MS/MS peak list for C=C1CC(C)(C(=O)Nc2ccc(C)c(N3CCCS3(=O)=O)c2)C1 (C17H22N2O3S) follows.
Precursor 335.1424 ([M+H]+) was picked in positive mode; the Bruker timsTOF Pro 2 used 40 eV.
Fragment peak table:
243.150:100.0 <C15H19N2O+>
225.140:66.3 <C15H17N2+>
187.087:54.6 <C11H11N2O+>
161.072:84.1 <C9H9N2O+>
135.092:66.3 <C8H11N2+>
109.066:46.4 <C7H9O+>
81.071:91.1 <C6H9+>
79.055:39.0 <C6H7+>
Ion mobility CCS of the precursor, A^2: 182.3
